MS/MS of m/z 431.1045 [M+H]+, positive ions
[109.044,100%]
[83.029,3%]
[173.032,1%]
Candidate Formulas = C11H14F4N8O6 (0.0 ppm), C19H18F4N2O3S (-0.5 ppm), C15H24ClFN2O7S (-1.1 ppm), C14H21F6O6P (-1.8 ppm), C14H14ClF3N10O (-4.8 ppm); 151 CHNOPSFCl formulas within 5 ppm
Formula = C19H18F4N2O3S
Rdbe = 10
Groups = lactam, sulfonamide, benzene ring, trifluoromethyl, aryl fluoride
Smiles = O=C1CC(CNS(=O)(=O)c2cccc(C(F)(F)F)c2)CN1Cc1ccc(F)cc1
Instrument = Orbitrap ID-X
Collision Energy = NCE 60
